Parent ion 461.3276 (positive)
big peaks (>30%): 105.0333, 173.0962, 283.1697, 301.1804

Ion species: [M+H-H2O]+. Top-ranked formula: C28H46O6. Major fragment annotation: 301.1804 C19H25O3+; 283.1697 C19H23O2+; 105.0333 C7H5O+. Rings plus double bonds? 6. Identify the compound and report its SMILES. CC(C)C(C)CC(O)C(C)(O)C1CCC2(O)C3=CC(=O)C4CC(O)C(O)CC4(C)C3CCC12C. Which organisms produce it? Polyporus umbellatus. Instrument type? Orbitrap ID-X. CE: NCE 60%.
